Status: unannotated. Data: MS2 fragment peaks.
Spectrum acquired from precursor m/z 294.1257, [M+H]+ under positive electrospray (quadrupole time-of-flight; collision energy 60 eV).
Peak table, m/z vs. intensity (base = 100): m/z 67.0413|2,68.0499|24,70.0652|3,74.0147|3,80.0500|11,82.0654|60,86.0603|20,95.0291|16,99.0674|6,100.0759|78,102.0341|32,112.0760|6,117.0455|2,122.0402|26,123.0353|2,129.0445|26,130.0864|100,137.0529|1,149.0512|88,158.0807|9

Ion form [M+H]+; neutral M computed as 294.1257 - 1.0073 = 293.1184.
formula_candidates=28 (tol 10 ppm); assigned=C14H16FN3O3; error=+2.9 ppm; rdbe=8
Annotated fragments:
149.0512 C8H6FN2+, loss of C6H11NO3
130.0864 C6H12NO2+, loss of C8H5FN2O
129.0445 C8H5N2+, loss of C6H12FNO3
102.0341 C7H4N+, loss of C7H13FN2O3
100.0759 C5H10NO+, loss of C9H7FN2O2
82.0654 C5H8N+, loss of C9H9FN2O3
68.0499 C4H6N+, loss of C10H11FN2O3
Which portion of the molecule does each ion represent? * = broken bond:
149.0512 *Cc1nc2c(F)cccc2[nH]1
129.0445 *Cc1nc2c(*)cccc2[nH]1
100.0759 *CN1CC(O)CC1*
The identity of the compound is COC(=O)C1CC(O)CN1Cc1nc2c(F)cccc2[nH]1, formula C14H16FN3O3.
